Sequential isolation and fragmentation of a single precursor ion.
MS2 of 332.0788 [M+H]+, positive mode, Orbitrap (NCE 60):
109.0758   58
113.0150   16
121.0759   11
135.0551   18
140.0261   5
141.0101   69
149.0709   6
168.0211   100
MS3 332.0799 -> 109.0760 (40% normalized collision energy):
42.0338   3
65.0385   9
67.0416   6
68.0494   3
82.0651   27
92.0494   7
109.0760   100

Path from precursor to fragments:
C16H15ClN3O3+ -(C10H6ClNO3)-> C6H9N2+
- Determine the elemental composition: C16H14ClN3O3
- Structure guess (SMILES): Cc1ccncc1NC(=O)CN1C(=O)COc2ccc(Cl)cc21
- Give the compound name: 2-(6-chloro-3-oxo-2,3-dihydro-4H-1,4-benzoxazin-4-yl)-N-(4-methylpyridin-3-yl)acetamide
